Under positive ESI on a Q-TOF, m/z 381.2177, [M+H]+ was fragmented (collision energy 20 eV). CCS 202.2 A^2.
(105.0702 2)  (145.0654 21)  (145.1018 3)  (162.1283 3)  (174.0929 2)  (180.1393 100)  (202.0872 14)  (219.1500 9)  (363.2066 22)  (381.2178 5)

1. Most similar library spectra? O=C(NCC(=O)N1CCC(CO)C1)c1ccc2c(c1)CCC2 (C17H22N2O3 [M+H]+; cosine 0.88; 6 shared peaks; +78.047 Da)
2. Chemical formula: C23H28N2O3
3. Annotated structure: Cc1ccc(CC(CO)CNC(=O)CNC(=O)c2ccc3c(c2)CCC3)cc1
